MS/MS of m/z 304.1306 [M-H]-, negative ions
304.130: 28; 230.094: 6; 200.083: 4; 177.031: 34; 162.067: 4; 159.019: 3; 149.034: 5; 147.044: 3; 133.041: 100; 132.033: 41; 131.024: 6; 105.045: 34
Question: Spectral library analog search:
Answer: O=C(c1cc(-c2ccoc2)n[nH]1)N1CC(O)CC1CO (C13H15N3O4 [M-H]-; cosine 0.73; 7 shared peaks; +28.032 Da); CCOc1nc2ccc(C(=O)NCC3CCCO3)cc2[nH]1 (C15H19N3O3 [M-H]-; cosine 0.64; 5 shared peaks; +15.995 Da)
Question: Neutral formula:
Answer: C15H19N3O4
Question: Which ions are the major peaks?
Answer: 133.041 C7H5N2O-, 132.033 C7H4N2O-, 105.045 C6H5N2-
Question: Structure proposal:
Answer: CC1(C)CN(C(=O)c2cc(-c3ccoc3)n[nH]2)CC(CO)O1
Question: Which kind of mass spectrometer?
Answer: Bruker timsTOF Pro 2
Question: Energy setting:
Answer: 40 eV
Question: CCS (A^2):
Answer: 173.2
